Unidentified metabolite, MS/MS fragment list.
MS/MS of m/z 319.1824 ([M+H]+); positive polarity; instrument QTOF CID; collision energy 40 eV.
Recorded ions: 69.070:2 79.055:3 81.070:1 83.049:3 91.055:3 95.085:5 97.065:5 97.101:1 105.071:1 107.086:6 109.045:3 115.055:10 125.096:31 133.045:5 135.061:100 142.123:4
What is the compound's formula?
C18H23FN2O2
Substructure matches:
urea; benzene ring; aryl fluoride
Annotation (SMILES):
CC1(C)C(NC(=O)NC2CCc3ccc(F)cc32)C2CCOC21
